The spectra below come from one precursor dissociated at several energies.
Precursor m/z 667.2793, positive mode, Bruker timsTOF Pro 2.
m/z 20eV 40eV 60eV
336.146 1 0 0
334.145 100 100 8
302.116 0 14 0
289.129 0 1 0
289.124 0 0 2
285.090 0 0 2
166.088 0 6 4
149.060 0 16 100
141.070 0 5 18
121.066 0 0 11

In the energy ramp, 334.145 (C21H20NO3+) starts as the base peak and 149.060 (C9H9O2+) ends as it.
Question: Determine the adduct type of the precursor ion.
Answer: [2M+H]+
Question: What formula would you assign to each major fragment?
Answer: 334.145 C21H20NO3+; 149.060 C9H9O2+; 141.070 C11H9+; 121.066 C8H9O+
Question: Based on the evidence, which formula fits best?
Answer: C21H19NO3
Question: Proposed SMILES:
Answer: COC(=O)c1ccc(CNC(=O)Cc2ccc3ccccc3c2)cc1
Question: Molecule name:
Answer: methyl 4-{[2-(naphthalen-2-yl)acetamido]methyl}benzoate
